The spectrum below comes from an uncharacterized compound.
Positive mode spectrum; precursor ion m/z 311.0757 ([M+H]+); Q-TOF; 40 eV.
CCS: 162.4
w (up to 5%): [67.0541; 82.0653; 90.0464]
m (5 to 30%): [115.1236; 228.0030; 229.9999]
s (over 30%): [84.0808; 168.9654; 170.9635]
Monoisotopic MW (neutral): 310.0681
The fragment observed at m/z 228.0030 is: C9H11BrNO+
Neutral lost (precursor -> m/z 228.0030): C5H9N
Formula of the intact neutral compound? C14H19BrN2O
What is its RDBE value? 6
Which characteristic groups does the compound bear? amide; secondary amine; benzene ring; piperidine; aryl bromide
Identify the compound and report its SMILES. CN(C(=O)Cc1ccccc1Br)C1CCNCC1
Name: 2-(2-bromophenyl)-N-methyl-N-(piperidin-4-yl)acetamide
